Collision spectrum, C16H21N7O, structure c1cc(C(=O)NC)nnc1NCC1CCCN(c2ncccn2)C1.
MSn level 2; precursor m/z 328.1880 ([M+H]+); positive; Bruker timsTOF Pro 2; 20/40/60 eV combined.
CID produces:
{(328.1886) 100, (122.0719) 44, (174.1031) 16, (176.1189) 11, (108.0561) 9, (148.0878) 5, (134.0721) 4, (96.0562) 4}
